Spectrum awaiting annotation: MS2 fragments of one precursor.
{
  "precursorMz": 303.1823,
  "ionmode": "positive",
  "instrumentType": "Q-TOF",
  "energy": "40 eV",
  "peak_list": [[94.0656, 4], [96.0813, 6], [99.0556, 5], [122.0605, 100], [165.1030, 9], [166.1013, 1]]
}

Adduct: [M+H]+
Formula: C16H22N4O2
Smiles: Cc1nnc(CC2CCC(NC(=O)c3ccc(C)n3C)C2)o1
Name: 1,5-dimethyl-N-[(1S,3R)-3-[(5-methyl-1,3,4-oxadiazol-2-yl)methyl]cyclopentyl]-1H-pyrrole-2-carboxamide
